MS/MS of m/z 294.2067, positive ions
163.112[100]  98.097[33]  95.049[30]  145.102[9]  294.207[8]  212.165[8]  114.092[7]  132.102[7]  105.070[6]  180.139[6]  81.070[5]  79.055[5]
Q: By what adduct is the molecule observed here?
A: [M+H]+
Q: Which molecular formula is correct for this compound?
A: C17H27NO3
Q: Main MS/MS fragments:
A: 212.165 C12H22NO2+; 163.112 C11H15O+; 145.102 C11H13+; 98.097 C6H12N+; 95.049 C6H7O+
Q: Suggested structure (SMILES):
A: Cc1ccc(C2CC(C)CCN2C(=O)CC(O)C(C)C)o1
Q: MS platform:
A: Bruker timsTOF Pro 2
Q: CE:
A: 20/40/60 eV combined
Q: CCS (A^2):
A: 170.1
